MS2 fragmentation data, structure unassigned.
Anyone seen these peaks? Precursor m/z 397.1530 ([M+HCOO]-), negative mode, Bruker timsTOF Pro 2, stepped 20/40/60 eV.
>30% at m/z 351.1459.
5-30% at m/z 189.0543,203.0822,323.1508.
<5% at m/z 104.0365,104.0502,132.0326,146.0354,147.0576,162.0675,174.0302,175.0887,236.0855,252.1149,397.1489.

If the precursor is [M+HCOO]-, then M = 397.1530 - 44.9982 = 352.1548 Da.
Of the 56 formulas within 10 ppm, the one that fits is C19H20N4O3 (+3.6 ppm, RDBE 12).
Candidate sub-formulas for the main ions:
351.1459 C19H19N4O3-, loss of formic acid from the adduct (CH2O2)
323.1508 C18H19N4O2-, loss of C2H2O3
203.0822 C11H11N2O2-, loss of C9H10N2O3
146.0354 C7H4N3O-, loss of C13H17NO4
Fragmentation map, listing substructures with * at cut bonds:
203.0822 *C(=O)NCc1cccc(C(=O)NCC)c1
Identified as CCNC(=O)c1cccc(CNC(=O)c2cn(C)nc2-c2ccoc2)c1 (molecular formula C19H20N4O3).
